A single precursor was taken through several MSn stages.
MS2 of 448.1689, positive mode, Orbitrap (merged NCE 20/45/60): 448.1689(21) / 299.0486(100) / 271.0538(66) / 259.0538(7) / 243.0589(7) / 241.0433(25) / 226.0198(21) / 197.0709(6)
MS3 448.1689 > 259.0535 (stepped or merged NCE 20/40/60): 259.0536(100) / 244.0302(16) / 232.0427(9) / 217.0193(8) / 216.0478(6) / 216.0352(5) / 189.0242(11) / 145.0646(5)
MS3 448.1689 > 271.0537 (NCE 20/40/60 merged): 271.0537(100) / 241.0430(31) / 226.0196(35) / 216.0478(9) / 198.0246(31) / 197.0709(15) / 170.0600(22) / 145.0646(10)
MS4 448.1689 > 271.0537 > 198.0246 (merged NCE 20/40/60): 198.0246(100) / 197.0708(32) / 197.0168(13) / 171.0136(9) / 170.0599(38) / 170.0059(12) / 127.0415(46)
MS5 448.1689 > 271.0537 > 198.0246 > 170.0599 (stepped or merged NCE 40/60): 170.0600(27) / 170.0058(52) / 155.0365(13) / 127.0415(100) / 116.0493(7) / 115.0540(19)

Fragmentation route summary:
C25H26N3O3S+ -(C12H15NO)-> C13H11N2O2S+
C25H26N3O3S+ -(C11H15NO)-> C14H11N2O2S+ -(C3H5O2)-> C11H6N2S+
Q: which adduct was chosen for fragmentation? [M+H]+
Formula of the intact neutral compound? C25H25N3O3S
Structure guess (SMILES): CCc1cccc(CC)c1NC(=O)Cn1cnc2scc(-c3ccc(OC)cc3)c2c1=O
Compound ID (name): N-(2,6-diethylphenyl)-2-(5-(4-methoxyphenyl)-4-oxothieno[2,3-d]pyrimidin-3(4H)-yl)acetamide
